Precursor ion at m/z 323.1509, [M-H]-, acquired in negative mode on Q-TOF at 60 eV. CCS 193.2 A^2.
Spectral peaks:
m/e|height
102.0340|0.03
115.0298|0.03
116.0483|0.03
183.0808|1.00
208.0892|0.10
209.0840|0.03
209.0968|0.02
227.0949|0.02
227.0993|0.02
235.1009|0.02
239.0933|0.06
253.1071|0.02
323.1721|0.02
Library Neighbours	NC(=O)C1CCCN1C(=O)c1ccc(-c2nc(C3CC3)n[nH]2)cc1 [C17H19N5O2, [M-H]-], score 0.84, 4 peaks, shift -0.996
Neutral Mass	324.1586
Candidate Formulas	C14H25FO7 (-0.8 ppm), C18H20N4O2 (-1.4 ppm), C9H22FN8O2P (-1.7 ppm), C11H20N10S (-3.5 ppm), C16H19F3N4 (+6.2 ppm); 31 CHNOPSFCl formulas within 10 ppm
Formula	C18H20N4O2
Fragments	239.0933 C13H11N4O-; 209.0840 C12H9N4-; 183.0808 C13H11O-
Smiles	O=C(NC1CC2CCC1O2)c1ccc(-c2nc(C3CC3)n[nH]2)cc1
